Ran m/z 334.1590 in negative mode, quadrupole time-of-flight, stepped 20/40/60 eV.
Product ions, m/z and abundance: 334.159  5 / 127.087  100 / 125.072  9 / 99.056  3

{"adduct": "[M-H]-", "neutral_mass": "335.1667", "formula": "C17H25N3O2S", "fragments": "127.087 C6H11N2O-, 125.072 C6H9N2O-, 99.056 C4H7N2O-", "groups": "amide; urea; pyrrolidine; thiophene", "smiles": "CNC(=O)C1CCCN1C(=O)NCc1cc2c(s1)CCCCC2"}
